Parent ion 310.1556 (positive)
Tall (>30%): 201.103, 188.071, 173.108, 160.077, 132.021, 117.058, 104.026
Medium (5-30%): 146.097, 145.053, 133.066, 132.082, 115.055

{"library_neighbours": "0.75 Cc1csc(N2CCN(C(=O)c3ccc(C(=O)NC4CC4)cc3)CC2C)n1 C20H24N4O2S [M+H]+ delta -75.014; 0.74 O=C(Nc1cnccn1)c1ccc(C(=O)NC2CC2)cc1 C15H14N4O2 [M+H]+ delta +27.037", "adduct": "[M+H]+", "formula": "C18H19N3O2", "fragments": "201.103 C12H13N2O+; 188.071 C11H10NO2+; 160.077 C10H10NO+", "smiles": "Cc1ccc(N(C)C(=O)c2ccc(C(=O)NC3CC3)cc2)nc1", "name": "N4-cyclopropyl-N1-methyl-N1-(5-methylpyridin-2-yl)benzene-1,4-dicarboxamide", "instrument": "Bruker timsTOF Pro 2", "collision_energy": "40 eV", "ccs": "182.4"}
